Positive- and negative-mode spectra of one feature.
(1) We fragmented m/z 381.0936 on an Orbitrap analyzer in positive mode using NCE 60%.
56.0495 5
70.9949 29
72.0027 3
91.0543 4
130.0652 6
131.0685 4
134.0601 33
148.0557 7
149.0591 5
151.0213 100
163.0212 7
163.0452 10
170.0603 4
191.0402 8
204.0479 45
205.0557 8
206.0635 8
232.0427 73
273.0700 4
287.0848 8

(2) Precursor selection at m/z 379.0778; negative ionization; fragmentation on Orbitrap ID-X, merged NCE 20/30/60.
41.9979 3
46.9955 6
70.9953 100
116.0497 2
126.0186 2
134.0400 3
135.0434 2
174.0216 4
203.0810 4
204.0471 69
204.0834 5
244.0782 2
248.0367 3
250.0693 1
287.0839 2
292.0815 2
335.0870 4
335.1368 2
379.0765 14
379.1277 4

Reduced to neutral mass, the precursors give 380.0863 from 381.0936 as [M+H]+, 380.0851 from 379.0778 as [M-H]-.
Question: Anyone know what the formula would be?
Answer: C17H20N2O4S2
Question: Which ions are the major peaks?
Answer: from the [M+H]+ precursor, 232.0427 C12H10NO2S+; 205.0557 C11H11NOS+; 204.0479 C11H10NOS+; 163.0452 C9H9NS+; 70.9949 C3H3S+
Question: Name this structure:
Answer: (2S)-2-[[2-(3-methoxyphenyl)-4-methyl-1,3-thiazole-5-carbonyl]amino]-4-methylsulfanylbutanoic acid
Question: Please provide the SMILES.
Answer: C(CSC)C(NC(=O)c1sc(-c2cccc(OC)c2)nc1C)C(=O)O
